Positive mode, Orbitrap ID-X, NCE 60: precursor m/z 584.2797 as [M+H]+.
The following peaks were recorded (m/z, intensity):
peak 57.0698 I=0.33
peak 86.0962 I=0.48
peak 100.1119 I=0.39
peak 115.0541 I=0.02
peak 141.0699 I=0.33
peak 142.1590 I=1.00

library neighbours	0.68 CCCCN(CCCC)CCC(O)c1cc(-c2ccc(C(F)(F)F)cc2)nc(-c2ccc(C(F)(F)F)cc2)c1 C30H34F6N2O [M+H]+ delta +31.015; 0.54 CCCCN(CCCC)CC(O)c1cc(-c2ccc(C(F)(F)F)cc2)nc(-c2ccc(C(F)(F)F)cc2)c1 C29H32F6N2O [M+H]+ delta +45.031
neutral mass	583.2732
candidate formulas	C33H43Cl2N3O2 (-1.4 ppm), C22H45Cl2F2N5O6 (+1.6 ppm), C24H35F6N7O3 (+3.2 ppm), C32H42FN3O2S2 (+3.7 ppm), C22H44F3N3O9S (-4.5 ppm); 197 CHNOPSFCl formulas within 5 ppm
formula	C33H43Cl2N3O2
fragments	142.1590 C9H20N+; 100.1119 C6H14N+; 86.0962 C5H12N+
diagnostic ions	57.0698 = butyl cation
smiles	CC(C)CN(CC(=O)N1CCN(CC(OCc2ccc3ccccc3c2)c2ccc(Cl)cc2Cl)CC1)CC(C)C
